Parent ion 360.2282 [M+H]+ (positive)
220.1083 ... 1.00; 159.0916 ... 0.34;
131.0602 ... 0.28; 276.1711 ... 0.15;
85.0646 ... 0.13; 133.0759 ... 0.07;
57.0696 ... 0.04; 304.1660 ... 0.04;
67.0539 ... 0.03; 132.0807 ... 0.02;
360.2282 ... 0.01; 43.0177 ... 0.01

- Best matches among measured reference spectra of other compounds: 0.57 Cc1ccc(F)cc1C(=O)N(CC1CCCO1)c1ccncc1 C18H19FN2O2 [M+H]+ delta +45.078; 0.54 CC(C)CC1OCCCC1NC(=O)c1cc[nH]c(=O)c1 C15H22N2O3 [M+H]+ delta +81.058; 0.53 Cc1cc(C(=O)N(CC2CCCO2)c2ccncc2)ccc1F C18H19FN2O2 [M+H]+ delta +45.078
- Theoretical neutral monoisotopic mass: 359.2209
- Formula: C20H29N3O3
- Label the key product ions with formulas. 304.1660 C16H22N3O3+; 276.1711 C15H22N3O2+; 220.1083 C11H14N3O2+; 159.0916 C10H11N2+; 133.0759 C8H9N2+; 131.0602 C8H7N2+; 85.0646 C5H9O+; 57.0696 C4H9+
- Precursor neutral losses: C4H8 (butene) to 304.1660
- SMILES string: CC(Cc1cccc2c1cnn2C1CCCCO1)NC(=O)OC(C)(C)C
- MS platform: Orbitrap ID-X
- Which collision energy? stepped or merged NCE 15/20/60
